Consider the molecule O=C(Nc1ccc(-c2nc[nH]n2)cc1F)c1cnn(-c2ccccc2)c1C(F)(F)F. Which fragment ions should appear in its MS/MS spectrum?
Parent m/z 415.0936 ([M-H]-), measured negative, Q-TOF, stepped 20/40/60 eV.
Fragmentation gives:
mz,intensity
415.094,100
395.088,85
211.049,62
203.038,94
184.038,7
177.059,5
141.046,47
92.051,5
